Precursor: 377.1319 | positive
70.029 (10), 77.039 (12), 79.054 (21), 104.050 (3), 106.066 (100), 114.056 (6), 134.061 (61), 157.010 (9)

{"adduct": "[M+H]+", "formula": "C19H18F2N2O4", "fragments": "134.061 C8H8NO+; 106.066 C7H8N+; 77.039 C6H5+", "diagnostic_ions": "77.039 = phenyl", "smiles": "c1(O)cc(F)cc(F)c1C(=O)Nc1cccc(C(=O)N2CCOCC2)c1C", "instrument": "Bruker timsTOF Pro 2", "collision_energy": "60 eV", "ccs": "189.1"}
